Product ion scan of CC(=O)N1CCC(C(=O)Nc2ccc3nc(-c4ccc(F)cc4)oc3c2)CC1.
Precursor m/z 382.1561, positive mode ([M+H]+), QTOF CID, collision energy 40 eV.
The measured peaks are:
112.0764|100
84.0820|48
229.0779|29
126.0924|22
94.0660|4
279.0930|3
CCS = 202.3
